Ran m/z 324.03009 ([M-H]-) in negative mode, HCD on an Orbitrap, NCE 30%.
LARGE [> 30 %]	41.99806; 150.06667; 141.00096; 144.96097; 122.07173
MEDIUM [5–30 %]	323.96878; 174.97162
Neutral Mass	325.0385
Formula	C14H13Cl2N3O2
Diagnostic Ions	41.99806 = cyanate
Rdbe	9
Groups	amide, alcohol, benzene ring, pyrazole, aryl chloride
Smiles	O=C(C(O)c1cc(Cl)cc(Cl)c1)N1CCc2[nH]ncc2C1
